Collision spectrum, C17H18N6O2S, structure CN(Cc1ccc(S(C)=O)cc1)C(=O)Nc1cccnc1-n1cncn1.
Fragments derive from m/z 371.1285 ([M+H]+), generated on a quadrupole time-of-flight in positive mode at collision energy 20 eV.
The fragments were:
[
107.0499/4
153.0372/44
184.0796/100
188.0572/48
314.1077/6
371.1293/17
]
Collision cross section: 175.1
